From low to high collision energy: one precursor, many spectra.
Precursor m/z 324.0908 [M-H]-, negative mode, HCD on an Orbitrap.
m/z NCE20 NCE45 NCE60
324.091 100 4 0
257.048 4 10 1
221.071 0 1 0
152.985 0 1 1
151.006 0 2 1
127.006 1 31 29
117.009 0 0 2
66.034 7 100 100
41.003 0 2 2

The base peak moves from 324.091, C18H15ClN3O-, at the lowest energy to 66.034, C4H4N-, at the highest.
FORMULA: C18H16ClN3O
SMILES: c1ccccc1C(CC(=O)Nc1ccc(Cl)nc1)n1cccc1
NAME: EiM08-39230
